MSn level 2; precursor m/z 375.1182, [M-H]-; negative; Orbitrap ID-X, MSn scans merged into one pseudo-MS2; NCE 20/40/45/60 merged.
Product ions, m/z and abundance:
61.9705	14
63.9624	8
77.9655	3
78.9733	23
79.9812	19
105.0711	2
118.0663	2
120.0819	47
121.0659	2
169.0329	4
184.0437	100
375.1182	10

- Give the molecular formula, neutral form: C19H21FN2O3S
- MS2 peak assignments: 184.0437 C8H10NO2S-; 120.0819 C8H10N-; 79.9812 H2NO2S-; 78.9733 HNO2S-; 61.9705 NOS-
- Functional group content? lactam, sulfonamide, benzene ring, aryl fluoride
- Compound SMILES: Cc1ccc(S(=O)(=O)NCC2CC(=O)N(c3ccc(F)cc3)C2)cc1C
